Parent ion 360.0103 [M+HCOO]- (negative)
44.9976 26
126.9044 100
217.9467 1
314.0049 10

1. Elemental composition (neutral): C12H14INO
2. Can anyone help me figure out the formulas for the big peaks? 314.0049 C12H13INO-, 126.9044 I-
3. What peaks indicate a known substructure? 126.9044 = iodide
4. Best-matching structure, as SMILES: O=C(Nc1ccc(I)cc1)C1CCCC1
5. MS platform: Orbitrap ID-X
6. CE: NCE 60
